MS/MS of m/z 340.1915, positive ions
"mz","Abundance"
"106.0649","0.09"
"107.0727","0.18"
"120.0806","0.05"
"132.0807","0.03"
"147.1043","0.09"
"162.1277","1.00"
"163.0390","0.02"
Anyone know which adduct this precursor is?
[M+H]+
Neutral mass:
339.1834
Molecular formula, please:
C21H25NO3
Which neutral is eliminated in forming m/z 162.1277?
C10H10O3
Output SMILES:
COC(=O)c1ccc(C(=O)CC(Nc2ccc(C)cc2)C(C)C)cc1
Instrument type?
Orbitrap ID-X
CE:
merged NCE 15/20/60
